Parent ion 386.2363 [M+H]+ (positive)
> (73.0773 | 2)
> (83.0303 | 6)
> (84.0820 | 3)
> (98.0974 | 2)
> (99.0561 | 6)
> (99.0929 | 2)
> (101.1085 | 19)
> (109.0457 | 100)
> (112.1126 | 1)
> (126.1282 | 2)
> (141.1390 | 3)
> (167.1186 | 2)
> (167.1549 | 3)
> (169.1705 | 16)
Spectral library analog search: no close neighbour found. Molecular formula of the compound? C21H28FN5O. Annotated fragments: 169.1705 C10H21N2+, 167.1549 C10H19N2+, 109.0457 C7H6F+, 101.1085 C5H13N2+, 99.0561 C4H7N2O+, 84.0820 C5H10N+. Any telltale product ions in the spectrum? 109.0457 = fluorobenzyl. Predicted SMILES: O=C(Nc1ccnn1Cc1ccc(F)cc1)N1CCCN(C2CCCC2)CC1. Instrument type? Bruker timsTOF Pro 2. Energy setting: 60 eV. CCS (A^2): 187.0.
